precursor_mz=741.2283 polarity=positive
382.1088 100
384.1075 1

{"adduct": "[2M+Na]+", "formula": "C19H21NO4S", "fragments": "382.1088 C19H21NNaO4S+", "instrument": "Bruker timsTOF Pro 2", "collision_energy": "40 eV", "ccs": "245.3"}
